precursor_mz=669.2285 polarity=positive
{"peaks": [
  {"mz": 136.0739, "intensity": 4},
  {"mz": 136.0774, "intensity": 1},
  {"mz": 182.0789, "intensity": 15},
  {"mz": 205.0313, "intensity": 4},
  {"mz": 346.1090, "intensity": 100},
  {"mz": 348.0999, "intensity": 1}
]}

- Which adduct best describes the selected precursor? [2M+Na]+
- What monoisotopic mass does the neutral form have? 323.1191
- Which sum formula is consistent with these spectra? C16H21NO4S
- Annotate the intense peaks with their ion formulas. 346.1090 C16H21NNaO4S+, 182.0789 C7H13NNaO3+, 136.0739 C6H11NNaO+
- What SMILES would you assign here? Cc1ccsc1C1CC1C(=O)N(CC(=O)O)C1CCOCC1
- Instrument: Bruker timsTOF Pro 2
- Energy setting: 40 eV
- Collision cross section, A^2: 256.1
